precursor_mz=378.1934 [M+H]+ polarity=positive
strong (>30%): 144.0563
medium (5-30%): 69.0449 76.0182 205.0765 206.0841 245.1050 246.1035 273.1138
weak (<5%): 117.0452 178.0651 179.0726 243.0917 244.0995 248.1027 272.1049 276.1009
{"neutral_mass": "377.1852", "candidate_formulas": "C13H25ClFN9O (+1.8 ppm), C21H23N5O2 (+2.5 ppm), C11H30ClFN7O2P (-2.6 ppm), C13H24F5N5O2 (+2.9 ppm), C13H30ClF2N5OS (+8.9 ppm); 59 CHNOPSFCl formulas within 10 ppm", "formula": "C21H23N5O2", "smiles": "Cc1ccc(CN2CCOCC2)cc1NC(=O)c1cc(-n2cccn2)ccn1", "instrument": "Bruker timsTOF Pro 2", "collision_energy": "60 eV", "ccs": "199.7"}
